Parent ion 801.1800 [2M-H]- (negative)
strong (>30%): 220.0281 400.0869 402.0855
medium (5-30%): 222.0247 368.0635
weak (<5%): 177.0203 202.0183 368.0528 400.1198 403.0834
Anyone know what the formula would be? C20H17ClFN3O3. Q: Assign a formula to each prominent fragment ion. 400.0869 C20H16ClFN3O3-; 220.0281 C10H7ClN3O-. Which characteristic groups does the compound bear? ester; amide; methoxy; benzene ring; pyrazole; aryl fluoride; aryl chloride. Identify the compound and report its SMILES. COC(=O)C(CNC(=O)c1c[nH]nc1-c1ccc(Cl)cc1)c1ccc(F)cc1. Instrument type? Bruker timsTOF Pro 2. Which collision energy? 40 eV. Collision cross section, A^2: 274.1.
